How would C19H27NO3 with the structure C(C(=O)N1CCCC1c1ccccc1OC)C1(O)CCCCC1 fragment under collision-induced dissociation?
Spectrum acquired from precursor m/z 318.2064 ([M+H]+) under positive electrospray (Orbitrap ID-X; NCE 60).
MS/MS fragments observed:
- INTENSE, >30%: 70.0648 [C4H8N+] 91.0540 [C7H7+] 95.0853 [C7H11+] 121.0647 [C8H9O+] 146.0725 [C10H10O+] 161.0961 [C11H13O+]
- MODERATE, 5-30%: 55.0540 [C4H7+] 67.0539 [C5H7+] 81.0696 [C6H9+] 93.0696 [C7H9+] 105.0696 [C8H9+] 107.0489 [C7H7O+] 109.0646 [C7H9O+] 119.0490 [C8H7O+] 129.0697 [C10H9+] 131.0854 [C10H11+]
